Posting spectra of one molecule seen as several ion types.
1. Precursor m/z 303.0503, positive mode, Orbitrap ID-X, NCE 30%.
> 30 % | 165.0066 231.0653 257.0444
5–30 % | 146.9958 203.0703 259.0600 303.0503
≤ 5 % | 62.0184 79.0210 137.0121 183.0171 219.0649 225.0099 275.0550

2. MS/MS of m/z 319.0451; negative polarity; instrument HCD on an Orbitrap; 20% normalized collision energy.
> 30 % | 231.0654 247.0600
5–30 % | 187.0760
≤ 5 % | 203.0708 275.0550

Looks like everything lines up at 320.0536 from 303.0503 as [M+H-H2O]+, 320.0524 from 319.0451 as [M-H]- neutral.
Molecular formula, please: C15H12O8. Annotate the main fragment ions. from the [M-H]- precursor, 275.0550 C14H11O6-, 247.0600 C13H11O5-, 231.0654 C13H11O4-, 187.0760 C12H11O2-. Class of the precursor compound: Benzenoids > Benzene and substituted derivatives > Benzoic acids and derivatives. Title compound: alternarian acid. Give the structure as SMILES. O(C)c1cc(O)c(C(=O)O)c(-c2c(C)cc(C(=O)O)oc2=O)c1.
